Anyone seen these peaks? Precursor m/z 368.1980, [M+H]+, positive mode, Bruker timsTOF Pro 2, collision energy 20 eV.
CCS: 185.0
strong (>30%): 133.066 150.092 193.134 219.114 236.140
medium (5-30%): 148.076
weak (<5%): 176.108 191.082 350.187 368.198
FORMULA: C21H25N3O3
SMILES: CN(C)C(=O)c1cccc(CCNC(=O)NC2c3ccccc3CC2O)c1
